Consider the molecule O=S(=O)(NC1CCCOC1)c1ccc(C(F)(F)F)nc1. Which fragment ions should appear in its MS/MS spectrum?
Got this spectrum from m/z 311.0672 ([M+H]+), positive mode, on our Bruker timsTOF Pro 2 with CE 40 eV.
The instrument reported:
227.0098 100
143.0422 81
207.0040 77
146.0220 51
144.0266 36
147.0297 23
128.0315 17
67.0543 11
100.0757 10
83.0500 9
164.0349 8
82.0656 4
Ion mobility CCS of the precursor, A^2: 162.0
